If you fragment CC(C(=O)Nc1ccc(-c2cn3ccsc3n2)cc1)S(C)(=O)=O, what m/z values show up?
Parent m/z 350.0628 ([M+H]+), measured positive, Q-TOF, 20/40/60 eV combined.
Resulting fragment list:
- 5-30%: 228.0701 / 227.0617 / 188.0408
- >30%: 350.0633 / 270.0700 / 215.0517
CCS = 188.2
